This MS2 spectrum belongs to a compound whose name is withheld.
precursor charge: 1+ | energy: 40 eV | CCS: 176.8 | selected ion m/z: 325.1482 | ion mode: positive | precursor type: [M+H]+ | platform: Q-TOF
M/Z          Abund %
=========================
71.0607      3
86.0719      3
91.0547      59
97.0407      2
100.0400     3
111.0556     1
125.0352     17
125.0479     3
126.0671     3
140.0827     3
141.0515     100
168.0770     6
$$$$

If [M+H]+ is correct, the neutral compound is 325.1482 - 1.0073 = 324.1409 Da.
Mass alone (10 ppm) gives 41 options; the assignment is C15H18F2N4O2, error +3.5 ppm, RDBE 8.
Going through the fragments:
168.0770 C7H10N3O2+, loss of C8H9F2N
141.0515 C8H7F2+, loss of C7H12N4O2
125.0352 C5H5N2O2+, loss of C10H14F2N2
91.0547 C7H7+, loss of C8H12F2N4O2; benzyl/tropylium
86.0719 C3H8N3+, loss of C12H11F2NO2
71.0607 C3H7N2+, loss of C12H12F2N2O2
Here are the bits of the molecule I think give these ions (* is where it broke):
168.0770 *C(=O)CCc1nc(N(C)C)no1
141.0515 *C(c1ccccc1)C(F)F
125.0352 *C(=O)CCc1nc(*)no1
91.0547 *C(*)c1ccccc1
Compound: c1ccccc1C(NC(=O)CCc1nc(N(C)C)no1)C(F)F; Formula: C15H18F2N4O2
